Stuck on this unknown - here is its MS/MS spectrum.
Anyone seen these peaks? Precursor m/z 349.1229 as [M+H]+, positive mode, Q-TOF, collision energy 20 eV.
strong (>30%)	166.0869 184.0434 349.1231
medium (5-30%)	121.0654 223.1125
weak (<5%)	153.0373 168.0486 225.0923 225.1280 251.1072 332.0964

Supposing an [M+H]+ ion, M works out to 349.1229 - 1.0073 = 348.1156 Da.
Of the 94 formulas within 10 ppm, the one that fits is C17H20N2O4S (+3.6 ppm, RDBE 9).
Fragment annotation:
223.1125 C16H15O+, loss of CH6N2O3S
184.0434 C8H10NO2S+, loss of C9H11NO2
166.0869 C9H12NO2+, loss of C8H9NO2S
121.0654 C8H9O+, loss of C9H12N2O3S; methoxybenzyl
Which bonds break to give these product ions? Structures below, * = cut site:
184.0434 *C(C)c1cccc(S(N)(=O)=O)c1
166.0869 *NC(=O)Cc1ccc(OC)cc1
121.0654 *Cc1ccc(OC)cc1
Result: 2-(4-methoxyphenyl)-N-[1-(3-sulfamoylphenyl)ethyl]acetamide | C17H20N2O4S | COc1ccc(CC(=O)NC(C)c2cccc(S(N)(=O)=O)c2)cc1
